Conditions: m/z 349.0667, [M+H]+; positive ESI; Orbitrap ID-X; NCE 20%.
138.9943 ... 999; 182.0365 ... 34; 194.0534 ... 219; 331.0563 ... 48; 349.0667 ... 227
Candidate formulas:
C14H18FO5PS (-0.7 ppm), C15H11F2N4O2P (+1.9 ppm), C13H12ClF3N4O2 (-1.9 ppm), C14H7F3N6O2 (+3.3 ppm); 62 CHNOPSFCl formulas within 5 ppm
Neutral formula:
C13H12ClF3N4O2
Neutral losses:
H2O (water) to 331.0563
Structure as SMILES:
Cn1c(C(F)(F)F)nn(CCNC(=O)c2ccccc2Cl)c1=O
